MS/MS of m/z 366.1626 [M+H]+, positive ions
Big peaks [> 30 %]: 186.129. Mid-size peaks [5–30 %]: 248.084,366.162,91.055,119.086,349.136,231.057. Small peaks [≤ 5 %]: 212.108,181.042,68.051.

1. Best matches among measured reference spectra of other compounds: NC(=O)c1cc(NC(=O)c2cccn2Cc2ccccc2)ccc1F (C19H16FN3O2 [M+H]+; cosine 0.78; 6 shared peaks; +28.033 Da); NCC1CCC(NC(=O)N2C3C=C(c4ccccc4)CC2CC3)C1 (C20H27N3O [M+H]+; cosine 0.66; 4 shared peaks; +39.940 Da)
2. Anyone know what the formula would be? C21H20FN3O2
3. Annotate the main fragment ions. 349.136 C21H18FN2O2+; 248.084 C12H11FN3O2+; 231.057 C12H8FN2O2+; 181.042 C8H6FN2O2+
4. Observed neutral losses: H3N (ammonia) to 349.136
5. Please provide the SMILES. C(C)(Cc1ccccc1)n1cccc1C(=O)Nc1ccc(F)c(C(N)=O)c1
6. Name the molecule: N-(3-carbamoyl-4-fluorophenyl)-1-(1-phenylpropan-2-yl)-1H-pyrrole-2-carboxamide
7. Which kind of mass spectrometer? Bruker timsTOF Pro 2
8. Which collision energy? 20 eV
9. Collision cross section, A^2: 182.6
